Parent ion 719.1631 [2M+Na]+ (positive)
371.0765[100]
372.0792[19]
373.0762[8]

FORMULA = C13H15F3N4O2S
RDBE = 7
INSTRUMENT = Bruker timsTOF Pro 2
COLLISION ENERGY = 40 eV
CCS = 266.8
